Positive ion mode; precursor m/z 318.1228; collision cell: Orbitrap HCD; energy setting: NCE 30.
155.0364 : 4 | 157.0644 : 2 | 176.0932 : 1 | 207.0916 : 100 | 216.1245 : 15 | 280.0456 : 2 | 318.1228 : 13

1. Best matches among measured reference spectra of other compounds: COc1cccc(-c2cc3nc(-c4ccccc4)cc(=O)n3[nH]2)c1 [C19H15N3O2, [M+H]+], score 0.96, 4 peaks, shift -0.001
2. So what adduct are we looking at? [M+H]+
3. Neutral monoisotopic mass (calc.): 317.1164
4. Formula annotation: C19H15N3O2
5. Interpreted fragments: 207.0916 C14H11N2+
6. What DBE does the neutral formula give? 14
7. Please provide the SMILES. c1ccccc1C(NC(=O)c1ccco1)c1nc2ccccc2[nH]1
